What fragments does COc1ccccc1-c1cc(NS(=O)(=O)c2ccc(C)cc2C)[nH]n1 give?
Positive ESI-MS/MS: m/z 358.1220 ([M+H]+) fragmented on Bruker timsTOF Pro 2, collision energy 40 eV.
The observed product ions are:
292.145 315
277.121 278
276.114 222
189.090 849
188.082 846 C10H10N3O+
173.071 723 C10H9N2O+
171.055 279 C10H7N2O+
160.080 329
159.088 332
156.045 511 C10H6NO+
146.061 463
145.053 457
133.066 289
131.050 217
118.042 272
105.070 999 C8H9+
CCS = 188.1
